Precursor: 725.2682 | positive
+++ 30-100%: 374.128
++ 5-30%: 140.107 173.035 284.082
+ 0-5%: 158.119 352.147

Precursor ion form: [2M+Na]+
Formula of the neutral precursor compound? C20H18FN3O2
Peak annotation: 284.082 C18H10N3O+
Output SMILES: O=C(c1coc(-c2cccnc2)n1)N(c1ccc(F)cc1)C1CCCC1
MS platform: Bruker timsTOF Pro 2
Which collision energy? 60 eV
Collision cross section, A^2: 271.4
